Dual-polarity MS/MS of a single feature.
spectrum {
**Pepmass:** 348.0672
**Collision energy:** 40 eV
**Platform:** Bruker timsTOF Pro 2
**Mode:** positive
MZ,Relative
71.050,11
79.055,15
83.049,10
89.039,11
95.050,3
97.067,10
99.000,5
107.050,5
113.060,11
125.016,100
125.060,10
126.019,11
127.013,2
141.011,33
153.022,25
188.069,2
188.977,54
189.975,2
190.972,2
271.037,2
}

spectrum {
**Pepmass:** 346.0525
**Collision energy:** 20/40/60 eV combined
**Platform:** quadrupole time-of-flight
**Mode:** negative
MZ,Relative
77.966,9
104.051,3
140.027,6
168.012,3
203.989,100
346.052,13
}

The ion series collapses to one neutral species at 347.0599 from 348.0672 as [M+H]+, 347.0598 from 346.0525 as [M-H]-.
So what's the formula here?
C14H18ClNO5S
Which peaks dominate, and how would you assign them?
from the [M+H]+ precursor, 188.977 C7H6ClO2S+, 125.016 C7H6Cl+, 89.039 C7H5+, 79.055 C6H7+, 71.050 C4H7O+
Elucidated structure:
Cc1ccc(S(=O)(=O)NC2(CC(=O)O)CCOCC2)c(Cl)c1
Identified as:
2-[4-(2-chloro-4-methylbenzenesulfonamido)oxan-4-yl]acetic acid
